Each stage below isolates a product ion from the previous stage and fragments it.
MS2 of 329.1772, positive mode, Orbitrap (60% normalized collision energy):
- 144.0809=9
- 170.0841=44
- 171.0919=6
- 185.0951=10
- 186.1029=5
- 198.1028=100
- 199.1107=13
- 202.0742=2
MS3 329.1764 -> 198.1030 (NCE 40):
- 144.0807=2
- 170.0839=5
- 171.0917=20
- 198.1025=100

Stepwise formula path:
C21H21N4+ -(C9H9N)-> C12H12N3+
{"adduct": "[M+H]+", "formula": "C21H20N4", "smiles": "N(CCc1c[nH]c2ccccc12)c1ccc(Nc2ccncc2)cc1", "name": "Serdemetan"}
